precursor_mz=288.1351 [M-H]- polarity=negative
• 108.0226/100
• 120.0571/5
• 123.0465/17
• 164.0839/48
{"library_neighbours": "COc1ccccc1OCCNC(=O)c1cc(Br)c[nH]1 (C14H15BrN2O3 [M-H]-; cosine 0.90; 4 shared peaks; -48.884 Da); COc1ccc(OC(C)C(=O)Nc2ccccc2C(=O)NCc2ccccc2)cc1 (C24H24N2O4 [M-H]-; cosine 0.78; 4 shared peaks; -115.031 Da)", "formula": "C15H19N3O3", "fragments": "164.0839 C8H10N3O-, 123.0465 C7H7O2-, 120.0571 C6H6N3-", "smiles": "COc1ccc(OC(C)CNC(=O)c2cc(C)n[nH]2)cc1", "name": "N-[2-(4-methoxyphenoxy)propyl]-3-methyl-1H-pyrazole-5-carboxamide", "instrument": "Bruker timsTOF Pro 2", "collision_energy": "20 eV"}
